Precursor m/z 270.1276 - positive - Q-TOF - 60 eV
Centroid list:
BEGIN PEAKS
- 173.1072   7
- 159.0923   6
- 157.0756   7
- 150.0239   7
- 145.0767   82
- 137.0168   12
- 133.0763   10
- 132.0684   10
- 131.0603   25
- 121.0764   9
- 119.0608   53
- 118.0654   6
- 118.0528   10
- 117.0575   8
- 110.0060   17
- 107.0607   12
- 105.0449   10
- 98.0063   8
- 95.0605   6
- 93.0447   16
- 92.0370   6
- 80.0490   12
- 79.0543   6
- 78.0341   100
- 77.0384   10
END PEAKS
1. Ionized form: [M+H]+
2. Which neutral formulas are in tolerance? C12H19N3O2S (+2.0 ppm), C7H20ClN7S (+5.1 ppm), C9H17F2N3O4 (+6.0 ppm); 18 CHNOPSFCl formulas within 10 ppm
3. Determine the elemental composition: C12H19N3O2S
4. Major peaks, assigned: 145.0767 C9H9N2+, 137.0168 C6H5N2S+, 131.0603 C8H7N2+, 119.0608 C7H7N2+, 107.0607 C6H7N2+, 93.0447 C5H5N2+, 80.0490 C5H6N+, 78.0341 C5H4N+
5. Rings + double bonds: 5
6. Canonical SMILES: CC1CCCN(c2ncccc2S(N)(=O)=O)CC1
